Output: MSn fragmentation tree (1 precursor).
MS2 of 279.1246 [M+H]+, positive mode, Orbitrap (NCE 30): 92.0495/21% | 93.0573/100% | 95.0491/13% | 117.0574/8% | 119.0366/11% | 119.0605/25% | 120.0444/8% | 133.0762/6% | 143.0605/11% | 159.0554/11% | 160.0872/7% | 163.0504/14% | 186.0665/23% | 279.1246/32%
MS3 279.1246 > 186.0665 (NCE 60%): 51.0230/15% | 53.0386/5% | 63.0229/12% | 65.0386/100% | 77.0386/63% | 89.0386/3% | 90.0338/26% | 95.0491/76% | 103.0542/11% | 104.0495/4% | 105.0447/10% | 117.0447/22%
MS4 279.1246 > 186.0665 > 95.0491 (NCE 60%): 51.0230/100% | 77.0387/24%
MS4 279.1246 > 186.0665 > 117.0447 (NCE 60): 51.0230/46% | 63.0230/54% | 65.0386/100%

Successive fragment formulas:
C16H15N4O+ -(C6H7N)-> C10H8N3O+ -(C3H3NO)-> C7H5N2+
1. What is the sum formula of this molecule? C16H14N4O
2. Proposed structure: c1(N=NC2C(=O)N(c3ccccc3)N=C2C)ccccc1
